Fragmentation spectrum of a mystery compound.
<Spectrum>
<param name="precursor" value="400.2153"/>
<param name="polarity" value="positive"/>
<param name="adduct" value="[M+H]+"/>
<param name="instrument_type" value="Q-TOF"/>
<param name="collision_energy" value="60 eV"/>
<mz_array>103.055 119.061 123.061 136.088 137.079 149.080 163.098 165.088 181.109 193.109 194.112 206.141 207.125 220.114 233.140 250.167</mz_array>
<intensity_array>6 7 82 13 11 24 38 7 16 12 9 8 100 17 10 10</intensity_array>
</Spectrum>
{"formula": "C21H26FN5O2", "smiles": "Cc1ccc(F)c(CC(=O)N2CCN(c3cc(N4CCOCC4)ncn3)CC2)c1"}
